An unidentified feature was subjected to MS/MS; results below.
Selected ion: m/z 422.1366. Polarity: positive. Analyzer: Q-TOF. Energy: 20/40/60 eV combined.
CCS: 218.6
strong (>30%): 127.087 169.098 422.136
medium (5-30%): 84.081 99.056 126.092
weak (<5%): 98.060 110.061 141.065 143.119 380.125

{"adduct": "[M+H]+", "neutral_losses": "C2H2O (ketene) to 380.125", "formula": "C17H22F3N3O4S", "smiles": "CC(=O)NC1CCN(C(=O)NCc2cc(C(F)(F)F)cc(S(C)(=O)=O)c2)CC1"}
